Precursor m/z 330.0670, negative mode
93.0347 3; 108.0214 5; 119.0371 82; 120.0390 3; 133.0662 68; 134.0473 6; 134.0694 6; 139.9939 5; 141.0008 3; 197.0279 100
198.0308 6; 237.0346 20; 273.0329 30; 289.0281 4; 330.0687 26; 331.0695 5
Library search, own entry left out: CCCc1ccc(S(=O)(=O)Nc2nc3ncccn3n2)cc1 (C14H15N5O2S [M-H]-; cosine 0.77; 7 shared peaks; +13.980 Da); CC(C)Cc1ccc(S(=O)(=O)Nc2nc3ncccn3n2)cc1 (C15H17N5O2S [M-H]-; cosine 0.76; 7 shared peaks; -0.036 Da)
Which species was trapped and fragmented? [M-H]-
Determine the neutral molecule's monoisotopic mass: 331.0739
So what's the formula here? C14H13N5O3S
Top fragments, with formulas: 289.0281 C11H7N5O3S-; 197.0279 C9H9O3S-; 134.0473 C5H4N5-; 133.0662 C9H9O-; 119.0371 C5H3N4-
List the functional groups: sulfonamide, benzene ring, pyrimidine
Can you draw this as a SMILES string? n1cccn2nc(NS(=O)(=O)c3ccc(OC4CC4)cc3)nc12
Instrument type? Bruker timsTOF Pro 2
Energy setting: 40 eV
Collision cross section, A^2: 181.0
